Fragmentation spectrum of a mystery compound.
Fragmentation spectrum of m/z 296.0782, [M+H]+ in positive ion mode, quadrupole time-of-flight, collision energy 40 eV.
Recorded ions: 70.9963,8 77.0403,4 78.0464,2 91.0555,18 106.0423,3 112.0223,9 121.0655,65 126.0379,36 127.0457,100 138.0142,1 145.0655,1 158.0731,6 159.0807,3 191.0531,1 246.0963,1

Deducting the [M+H]+ adduct from the precursor gives 296.0782 - 1.0073 = 295.0709 Da.
Formula: C14H17NO2S2, +2.9 ppm, RDBE 7 (one of 42 candidates at 10 ppm).
Fragment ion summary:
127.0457 C6H9NS+, loss of C8H9O2S
126.0379 C6H8NS+, loss of C8H10O2S
121.0655 C8H9O+, loss of C6H9NOS2
112.0223 C5H6NS+, loss of C9H12O2S
91.0555 C7H7+, loss of C7H11NO2S2; benzyl/tropylium
Correct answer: CCc1nc(CS(=O)Cc2cccc(OC)c2)cs1 with formula C14H17NO2S2
